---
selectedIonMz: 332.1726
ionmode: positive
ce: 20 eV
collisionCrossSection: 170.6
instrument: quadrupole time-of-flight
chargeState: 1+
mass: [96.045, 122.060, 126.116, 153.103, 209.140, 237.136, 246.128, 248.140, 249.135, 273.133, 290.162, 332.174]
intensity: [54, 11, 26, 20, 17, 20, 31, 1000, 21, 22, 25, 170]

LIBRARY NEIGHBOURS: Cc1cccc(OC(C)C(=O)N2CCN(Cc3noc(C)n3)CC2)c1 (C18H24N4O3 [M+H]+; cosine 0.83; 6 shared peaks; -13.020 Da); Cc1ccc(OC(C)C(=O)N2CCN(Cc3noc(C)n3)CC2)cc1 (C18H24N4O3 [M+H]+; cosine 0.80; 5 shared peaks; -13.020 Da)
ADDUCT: [M+H]+
CANDIDATE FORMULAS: C13H22FN5O4 (-0.8 ppm), C16H21N5O3 (+2.7 ppm), C10H23F2N5O5 (-4.2 ppm), C11H27FN3O5P (-5.8 ppm), C10H26ClN5O5 (+9.3 ppm); 35 CHNOPSFCl formulas within 10 ppm
FORMULA: C16H21N5O3
SMILES: C1CN(C(=O)C(C)Oc2cccnc2)CCN1Cc1noc(C)n1
